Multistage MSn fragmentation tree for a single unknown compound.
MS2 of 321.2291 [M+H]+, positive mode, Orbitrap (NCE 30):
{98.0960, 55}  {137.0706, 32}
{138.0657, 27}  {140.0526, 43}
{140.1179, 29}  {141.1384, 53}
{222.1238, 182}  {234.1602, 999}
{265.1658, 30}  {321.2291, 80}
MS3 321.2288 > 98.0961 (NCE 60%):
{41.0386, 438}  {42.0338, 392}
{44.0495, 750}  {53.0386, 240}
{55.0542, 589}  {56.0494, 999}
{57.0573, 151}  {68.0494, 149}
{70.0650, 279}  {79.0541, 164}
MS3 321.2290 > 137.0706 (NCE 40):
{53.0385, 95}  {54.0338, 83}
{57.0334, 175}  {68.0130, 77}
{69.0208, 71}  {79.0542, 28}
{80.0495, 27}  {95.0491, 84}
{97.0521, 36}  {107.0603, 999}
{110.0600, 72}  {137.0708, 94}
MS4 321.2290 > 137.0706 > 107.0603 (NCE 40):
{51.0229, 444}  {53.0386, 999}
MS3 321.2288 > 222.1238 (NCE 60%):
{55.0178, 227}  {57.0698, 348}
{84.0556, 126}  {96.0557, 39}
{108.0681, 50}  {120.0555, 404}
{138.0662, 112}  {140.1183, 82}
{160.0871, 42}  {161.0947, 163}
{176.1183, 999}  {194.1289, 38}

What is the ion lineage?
C17H29N4O2+ -(C11H17N3O2)-> C6H12N+
C17H29N4O2+ -(C10H20N2O)-> C7H9N2O+ -(CH2O)-> C6H7N2+
C17H29N4O2+ -(C6H13N)-> C11H16N3O2+
1. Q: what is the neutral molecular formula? C17H28N4O2
2. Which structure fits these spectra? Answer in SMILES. C1CCN(Cc2n[nH]c3c2COCC3)C(CN2CCOCC2)C1
3. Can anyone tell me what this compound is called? 4-{[1-({1H,4H,6H,7H-pyrano[4,3-c]pyrazol-3-yl}methyl)piperidin-2-yl]methyl}morpholine
